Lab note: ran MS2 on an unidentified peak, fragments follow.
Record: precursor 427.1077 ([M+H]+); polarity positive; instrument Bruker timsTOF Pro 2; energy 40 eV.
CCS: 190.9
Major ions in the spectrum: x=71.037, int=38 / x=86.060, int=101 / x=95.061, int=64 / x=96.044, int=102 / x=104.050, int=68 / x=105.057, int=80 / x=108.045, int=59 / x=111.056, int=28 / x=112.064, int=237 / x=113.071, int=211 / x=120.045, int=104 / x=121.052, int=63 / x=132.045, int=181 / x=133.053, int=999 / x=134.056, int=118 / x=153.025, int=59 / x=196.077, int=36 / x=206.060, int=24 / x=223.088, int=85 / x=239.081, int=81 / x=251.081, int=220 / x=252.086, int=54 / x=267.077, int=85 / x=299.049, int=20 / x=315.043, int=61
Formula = C20H18N4O5S
Smiles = Cc1noc(NS(=O)(=O)c2ccc(NC(=O)COc3ccc(C#N)cc3)cc2)c1C
Name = 2-(4-cyanophenoxy)-N-{4-[(3,4-dimethyl-1,2-oxazol-5-yl)sulfamoyl]phenyl}acetamide
